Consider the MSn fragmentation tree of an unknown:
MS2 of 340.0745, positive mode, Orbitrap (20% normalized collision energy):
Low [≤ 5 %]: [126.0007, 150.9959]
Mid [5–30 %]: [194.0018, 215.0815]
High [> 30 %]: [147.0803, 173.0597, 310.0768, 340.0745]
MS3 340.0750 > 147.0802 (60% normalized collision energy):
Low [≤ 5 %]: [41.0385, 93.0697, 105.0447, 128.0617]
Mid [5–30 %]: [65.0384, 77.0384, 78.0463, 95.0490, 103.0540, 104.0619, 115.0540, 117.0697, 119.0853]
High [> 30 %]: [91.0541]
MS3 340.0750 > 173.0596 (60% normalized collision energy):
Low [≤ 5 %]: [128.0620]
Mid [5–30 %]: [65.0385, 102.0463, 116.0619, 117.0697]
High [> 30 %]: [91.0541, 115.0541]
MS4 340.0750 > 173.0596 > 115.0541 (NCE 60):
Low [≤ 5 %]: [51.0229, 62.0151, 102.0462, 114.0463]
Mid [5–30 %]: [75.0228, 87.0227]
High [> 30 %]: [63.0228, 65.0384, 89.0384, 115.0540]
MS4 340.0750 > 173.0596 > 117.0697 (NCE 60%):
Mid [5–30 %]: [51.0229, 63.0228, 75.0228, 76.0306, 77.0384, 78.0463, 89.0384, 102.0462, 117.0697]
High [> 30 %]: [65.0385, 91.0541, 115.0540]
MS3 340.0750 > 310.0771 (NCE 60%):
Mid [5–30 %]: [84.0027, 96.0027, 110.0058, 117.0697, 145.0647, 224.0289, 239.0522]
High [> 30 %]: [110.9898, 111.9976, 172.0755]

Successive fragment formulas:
C17H14N3O3S+ -(C7H3N3O2S)-> C10H11O+
C17H14N3O3S+ -(C6H5N3OS)-> C11H9O2+ -(C2H2O2)-> C9H7+
C17H14N3O3S+ -(C6H5N3OS)-> C11H9O2+ -(C2O2)-> C9H9+
C17H14N3O3S+ -(NO)-> C17H14N2O2S+
Which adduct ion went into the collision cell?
[M+H]+
Which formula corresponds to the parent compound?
C17H13N3O3S
Predicted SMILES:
Cc1ccc2c(C)c(C(=O)Nc3nonc3-c3cccs3)oc2c1
